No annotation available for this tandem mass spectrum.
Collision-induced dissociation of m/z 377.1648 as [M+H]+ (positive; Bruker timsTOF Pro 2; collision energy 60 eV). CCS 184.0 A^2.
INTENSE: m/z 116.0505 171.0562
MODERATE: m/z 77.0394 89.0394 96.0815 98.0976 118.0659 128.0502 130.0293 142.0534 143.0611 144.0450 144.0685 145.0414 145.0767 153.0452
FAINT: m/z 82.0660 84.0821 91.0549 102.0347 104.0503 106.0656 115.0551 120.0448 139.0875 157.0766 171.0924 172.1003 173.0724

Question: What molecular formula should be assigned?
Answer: C18H24N4O3S
Question: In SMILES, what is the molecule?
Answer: CCS(=O)(=O)N1CCC(CNC(=O)c2ccnn2-c2ccccc2)CC1
Question: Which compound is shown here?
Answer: N-{[1-(ethanesulfonyl)piperidin-4-yl]methyl}-1-phenyl-1H-pyrazole-5-carboxamide
